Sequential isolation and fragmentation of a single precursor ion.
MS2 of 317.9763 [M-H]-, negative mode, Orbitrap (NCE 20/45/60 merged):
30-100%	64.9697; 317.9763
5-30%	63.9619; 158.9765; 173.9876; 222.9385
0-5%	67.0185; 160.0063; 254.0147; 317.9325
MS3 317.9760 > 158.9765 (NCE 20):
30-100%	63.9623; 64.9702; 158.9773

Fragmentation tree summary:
C12H10Cl2NO3S- -(C5H5NO3S)-> C7H5Cl2-
Formula	C12H11Cl2NO3S
Smiles	Cc1cc(Cl)c(Cl)cc1S(=O)(=O)NCc1ccco1
